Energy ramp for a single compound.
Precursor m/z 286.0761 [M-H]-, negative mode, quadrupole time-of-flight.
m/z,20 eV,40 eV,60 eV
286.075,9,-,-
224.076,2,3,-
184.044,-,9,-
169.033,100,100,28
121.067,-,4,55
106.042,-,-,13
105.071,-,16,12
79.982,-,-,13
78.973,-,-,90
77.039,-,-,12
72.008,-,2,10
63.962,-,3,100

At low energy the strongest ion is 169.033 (C8H9O2S-), but at high energy 63.962 (O2S-) outgrows it.
1. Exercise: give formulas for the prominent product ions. 169.033 C8H9O2S-; 105.071 C8H9-; 79.982 H2NO2S-; 78.973 HNO2S-; 77.039 C6H5-; 63.962 O2S-
2. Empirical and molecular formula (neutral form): C12H17NO5S
3. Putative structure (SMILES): CCc1ccccc1S(=O)(=O)NC(C(=O)O)C(C)O
4. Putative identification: (2S,3S)-2-(2-ethylbenzenesulfonamido)-3-hydroxybutanoic acid
